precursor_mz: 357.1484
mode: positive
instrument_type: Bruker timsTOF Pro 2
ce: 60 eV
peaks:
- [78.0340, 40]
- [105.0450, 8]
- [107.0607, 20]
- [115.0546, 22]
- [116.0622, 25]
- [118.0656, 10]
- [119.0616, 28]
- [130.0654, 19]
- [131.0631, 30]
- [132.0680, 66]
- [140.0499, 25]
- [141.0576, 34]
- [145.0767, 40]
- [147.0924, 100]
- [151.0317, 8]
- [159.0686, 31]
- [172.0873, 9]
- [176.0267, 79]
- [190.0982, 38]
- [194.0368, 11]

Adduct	[M+H]+
Candidate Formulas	C16H21F5O3 (+0.1 ppm), C11H23Cl2FN8 (+1.3 ppm), C19H21ClN4O (+2.1 ppm), C16H24F4O2S (-6.2 ppm), C16H21FN2O6 (+7.7 ppm); 79 CHNOPSFCl formulas within 10 ppm
Formula	C19H21ClN4O
Fragments	176.0267 C10H7ClN+, 147.0924 C9H11N2+, 145.0767 C9H9N2+, 132.0680 C8H8N2+, 78.0340 C5H4N+
Rdbe	11
Smiles	O=C(NC1CCN(c2ccccn2)C1)N1CCc2ccc(Cl)cc2C1
